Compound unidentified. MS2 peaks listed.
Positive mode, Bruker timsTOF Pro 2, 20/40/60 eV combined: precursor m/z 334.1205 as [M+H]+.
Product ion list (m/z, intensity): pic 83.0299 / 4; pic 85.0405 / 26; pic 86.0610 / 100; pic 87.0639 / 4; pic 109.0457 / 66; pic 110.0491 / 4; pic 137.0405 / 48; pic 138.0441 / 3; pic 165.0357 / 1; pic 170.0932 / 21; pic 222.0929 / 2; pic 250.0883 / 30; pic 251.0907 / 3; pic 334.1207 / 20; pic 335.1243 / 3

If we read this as [M+H]+, the neutral should be 334.1205 - 1.0073 = 333.1132 Da.
70 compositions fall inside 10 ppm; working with C16H16FN3O4 (+2.2 ppm; RDBE 10).
Interpreting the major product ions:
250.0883 C13H13FNO3+, loss of C3H4N2O
137.0405 C8H6FO+, loss of C8H11N3O3
109.0457 C7H6F+, loss of C9H11N3O4; fluorobenzyl
86.0610 C4H8NO+, loss of C12H9FN2O3
85.0405 C3H5N2O+, loss of C13H12FNO3
83.0299 C5H4F+, loss of C11H13N3O4
In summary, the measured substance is Cc1nnc(C2COCCN2C(=O)C2Cc3cc(F)ccc3O2)o1, of composition C16H16FN3O4.
